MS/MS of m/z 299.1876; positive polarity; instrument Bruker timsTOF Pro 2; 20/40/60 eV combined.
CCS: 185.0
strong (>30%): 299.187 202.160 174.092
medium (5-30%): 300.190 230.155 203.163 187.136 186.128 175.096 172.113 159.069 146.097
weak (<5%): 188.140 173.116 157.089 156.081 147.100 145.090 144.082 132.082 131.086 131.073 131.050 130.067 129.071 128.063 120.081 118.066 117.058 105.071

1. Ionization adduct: [M+H]+
2. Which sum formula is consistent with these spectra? C17H22N4O
3. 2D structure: CC(C(=O)N1CCc2cc(C(C)(C)C)ccc21)n1cncn1
